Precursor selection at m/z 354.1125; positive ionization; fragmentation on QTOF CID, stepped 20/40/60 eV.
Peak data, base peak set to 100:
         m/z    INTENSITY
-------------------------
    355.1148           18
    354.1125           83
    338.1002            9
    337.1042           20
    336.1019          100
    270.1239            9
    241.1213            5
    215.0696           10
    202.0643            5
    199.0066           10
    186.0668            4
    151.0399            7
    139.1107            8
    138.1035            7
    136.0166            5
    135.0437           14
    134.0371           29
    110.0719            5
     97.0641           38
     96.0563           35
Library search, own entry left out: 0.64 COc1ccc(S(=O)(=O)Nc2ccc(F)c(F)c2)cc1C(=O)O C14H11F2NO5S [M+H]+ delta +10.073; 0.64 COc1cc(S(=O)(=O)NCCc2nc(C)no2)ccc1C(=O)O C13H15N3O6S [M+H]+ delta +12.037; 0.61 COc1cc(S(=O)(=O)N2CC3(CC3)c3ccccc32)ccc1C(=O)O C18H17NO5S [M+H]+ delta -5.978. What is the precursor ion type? [M+H]+. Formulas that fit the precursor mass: C15H19N3O5S (+1.9 ppm), C12H23ClF3NO3S (+3.7 ppm), C10H20ClN7O3S (+4.4 ppm), C11H21FN5O3PS (-9.8 ppm); 93 CHNOPSFCl formulas within 10 ppm. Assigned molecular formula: C15H19N3O5S. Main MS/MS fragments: 336.1019 C15H18N3O4S+, 199.0066 C8H7O4S+, 138.1035 C7H12N3+, 134.0371 C3H8N3OS+, 96.0563 C4H6N3+. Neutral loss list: H2O (water) to 336.1019. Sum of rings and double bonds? 8. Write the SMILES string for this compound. S(=O)(=O)(Nc1cc(CCCC)n[nH]1)c1ccc(OC)c(C(=O)O)c1. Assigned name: 5-[(3-butyl-1H-pyrazol-5-yl)sulfamoyl]-2-methoxybenzoic acid.
